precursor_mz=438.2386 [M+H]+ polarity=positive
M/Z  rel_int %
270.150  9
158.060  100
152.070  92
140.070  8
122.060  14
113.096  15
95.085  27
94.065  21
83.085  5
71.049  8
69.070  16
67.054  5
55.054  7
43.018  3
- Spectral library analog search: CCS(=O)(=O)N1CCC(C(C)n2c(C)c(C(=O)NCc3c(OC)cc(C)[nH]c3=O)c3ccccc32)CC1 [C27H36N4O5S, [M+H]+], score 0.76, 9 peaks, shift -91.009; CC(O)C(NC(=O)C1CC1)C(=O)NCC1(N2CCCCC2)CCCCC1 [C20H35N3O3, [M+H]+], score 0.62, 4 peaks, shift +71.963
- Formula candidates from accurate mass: C25H31N3O4 (-0.3 ppm), C15H29F2N9O4 (+0.6 ppm), C17H33ClFN7O3 (-1.0 ppm), C22H38ClF2NOS (-4.0 ppm); 48 CHNOPSFCl formulas within 5 ppm
- Best-fit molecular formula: C25H31N3O4
- The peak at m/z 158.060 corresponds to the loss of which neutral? C15H24N2O3
- Best-matching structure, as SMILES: COc1cc(C)[nH]c(=O)c1CNC(=O)c1c(C)n(C(C)C2CCOCC2)c2ccccc12
- MS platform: Orbitrap ID-X
- Energy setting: NCE 60
